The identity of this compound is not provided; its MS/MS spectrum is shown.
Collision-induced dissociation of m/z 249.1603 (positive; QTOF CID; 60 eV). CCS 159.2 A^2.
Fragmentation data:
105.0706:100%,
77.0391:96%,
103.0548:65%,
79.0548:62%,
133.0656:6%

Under [M+H]+, neutral M equals 249.1603 - 1.0073 = 248.1530 Da.
At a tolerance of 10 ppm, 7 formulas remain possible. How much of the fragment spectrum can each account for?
C7H20N8S -0.6 ppm, 19%
C14H20N2O2 +2.2 ppm, 100%
C7H17FN8O +8.4 ppm, 71%
Selected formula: C14H20N2O2 (error +2.2 ppm, RDBE 6).
Main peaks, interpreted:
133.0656 C9H9O+, loss of C5H12N2O
105.0706 C8H9+, loss of C6H12N2O2
103.0548 C8H7+, loss of C6H14N2O2
77.0391 C6H5+, loss of C8H16N2O2; phenyl
Substructures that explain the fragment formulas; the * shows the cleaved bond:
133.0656 *C(=O)c1cc(C)ccc1C
105.0706 *c1cc(C)ccc1C
103.0548 *c1cc(C)ccc1C
In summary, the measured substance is O=C(c1cc(C)ccc1C)N1CCOC(CN)C1, of composition C14H20N2O2.
